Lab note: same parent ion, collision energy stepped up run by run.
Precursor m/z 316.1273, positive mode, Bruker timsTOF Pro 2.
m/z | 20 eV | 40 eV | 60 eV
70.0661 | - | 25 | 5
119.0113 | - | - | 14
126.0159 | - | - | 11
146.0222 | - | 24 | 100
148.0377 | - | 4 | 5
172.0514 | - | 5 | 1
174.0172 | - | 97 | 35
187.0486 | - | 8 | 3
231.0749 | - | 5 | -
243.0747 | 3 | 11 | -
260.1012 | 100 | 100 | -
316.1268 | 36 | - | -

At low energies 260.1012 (C11H13F3N3O+) dominates the spectrum; 146.0222 (C6H3F3N+) does so at high energies.
Adduct: [M+H]+
Fragments: 260.1012 C11H13F3N3O+, 243.0747 C11H10F3N2O+, 174.0172 C7H3F3NO+, 146.0222 C6H3F3N+, 70.0661 C4H8N+
Formula: C14H16F3N3O2
Smiles: CCC(=O)N1CCC(NC(=O)c2ccncc2C(F)(F)F)C1
